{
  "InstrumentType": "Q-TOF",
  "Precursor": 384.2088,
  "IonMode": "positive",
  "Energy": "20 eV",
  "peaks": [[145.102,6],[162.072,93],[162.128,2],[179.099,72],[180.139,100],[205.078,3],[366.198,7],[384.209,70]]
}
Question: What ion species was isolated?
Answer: [M+H]+
Question: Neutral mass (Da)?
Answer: 383.2009
Question: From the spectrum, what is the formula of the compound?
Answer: C22H26FN3O2
Question: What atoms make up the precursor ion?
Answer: C22H27FN3O2+
Question: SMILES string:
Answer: CC(CO)(CNC(=O)NCCc1c[nH]c2ccc(F)cc12)Cc1ccccc1
Question: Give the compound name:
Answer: 1-(2-benzyl-3-hydroxy-2-methylpropyl)-3-[2-(5-fluoro-1H-indol-3-yl)ethyl]urea
